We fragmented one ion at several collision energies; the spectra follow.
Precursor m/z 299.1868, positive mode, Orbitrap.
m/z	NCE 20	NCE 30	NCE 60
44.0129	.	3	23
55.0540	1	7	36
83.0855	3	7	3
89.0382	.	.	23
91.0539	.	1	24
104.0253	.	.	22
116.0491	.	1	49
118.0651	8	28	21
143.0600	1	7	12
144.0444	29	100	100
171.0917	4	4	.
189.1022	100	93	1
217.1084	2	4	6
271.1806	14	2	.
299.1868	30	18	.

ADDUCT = [M+H]+
FRAGMENTS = 144.0444 C9H6NO+, 118.0651 C8H8N+, 116.0491 C8H6N+, 91.0539 C7H7+, 89.0382 C7H5+, 55.0540 C4H7+
FORMULA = C17H22N4O
SMILES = c1cc(C(=O)N(CC)C2CCCCC2)ccc1-n1ccnn1
